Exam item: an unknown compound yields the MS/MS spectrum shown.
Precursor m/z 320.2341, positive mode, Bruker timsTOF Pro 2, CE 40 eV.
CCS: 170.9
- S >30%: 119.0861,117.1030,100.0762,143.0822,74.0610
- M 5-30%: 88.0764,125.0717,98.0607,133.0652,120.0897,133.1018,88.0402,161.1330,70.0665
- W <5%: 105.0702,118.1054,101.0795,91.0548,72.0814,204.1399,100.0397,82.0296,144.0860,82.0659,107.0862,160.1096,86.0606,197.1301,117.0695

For [M+H]+ the neutral molecule weighs 320.2341 - 1.0073 = 319.2268.
10 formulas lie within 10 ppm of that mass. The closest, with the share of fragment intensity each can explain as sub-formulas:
C15H30FN3O3 -0.9 ppm, 54%
C18H29N3O2 +2.7 ppm, 88%
C15H33N3O2S -7.9 ppm, 53%
C18H29N3O2 is favoured by the fragmentation data (+2.7 ppm; RDBE 6).
Explaining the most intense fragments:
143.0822 C6H11N2O2+, loss of C12H19N
133.1018 C10H13+, loss of C8H17N3O2
125.0717 C6H9N2O+, loss of C12H21NO
117.1030 C5H13N2O+, loss of C13H17NO
100.0762 C5H10NO+, loss of C13H20N2O; methylene-morpholinium
98.0607 C5H8NO+, loss of C13H22N2O
88.0764 C4H10NO+, loss of C14H20N2O
88.0402 C3H6NO2+, loss of C15H24N2
74.0610 C3H8NO+, loss of C15H22N2O
Here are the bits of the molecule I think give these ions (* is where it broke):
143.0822 *C(=O)N1CCOC(CN)C1
117.1030 *N1CCOC(CN)C1
On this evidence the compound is 2-(aminomethyl)-N-[2-(2,4-dimethylphenyl)-2-methylpropyl]morpholine-4-carboxamide (C18H29N3O2), SMILES Cc1ccc(C(C)(C)CNC(=O)N2CCOC(CN)C2)c(C)c1.
